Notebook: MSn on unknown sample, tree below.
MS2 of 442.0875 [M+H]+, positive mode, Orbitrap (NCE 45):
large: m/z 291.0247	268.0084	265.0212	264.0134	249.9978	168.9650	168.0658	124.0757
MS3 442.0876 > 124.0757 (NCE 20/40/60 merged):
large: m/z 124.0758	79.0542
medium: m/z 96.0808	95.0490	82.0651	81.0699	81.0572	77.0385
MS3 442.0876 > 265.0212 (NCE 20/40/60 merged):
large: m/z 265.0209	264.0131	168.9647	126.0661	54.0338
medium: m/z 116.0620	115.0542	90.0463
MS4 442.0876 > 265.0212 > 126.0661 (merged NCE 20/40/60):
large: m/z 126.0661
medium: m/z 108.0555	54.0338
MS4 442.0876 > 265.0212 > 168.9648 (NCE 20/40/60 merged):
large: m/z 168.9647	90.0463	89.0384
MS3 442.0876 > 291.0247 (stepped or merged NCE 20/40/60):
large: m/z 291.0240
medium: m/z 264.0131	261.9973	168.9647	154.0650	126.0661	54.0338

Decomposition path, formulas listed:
C20H21BrN5O2+ -(C13H11BrN4O)-> C7H10NO+
C20H21BrN5O2+ -(C8H9NO2)-> C12H12BrN4+
Formula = C20H20BrN5O2
Smiles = O=C(c1noc2c1CCCC2)N1CCn2c(Cc3cccc(Br)c3)nnc2C1
